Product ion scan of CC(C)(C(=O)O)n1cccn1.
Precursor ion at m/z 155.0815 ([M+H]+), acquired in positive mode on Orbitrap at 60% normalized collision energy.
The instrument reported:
S above 30% of base peak: 69.0444 [C3H5N2+] | M 5-30%: 59.0489 [C3H7O+] 42.0337 | W below 5%: 45.0333 [C2H5O+] 41.0385 [C3H5+] 109.0757 [C6H9N2+]
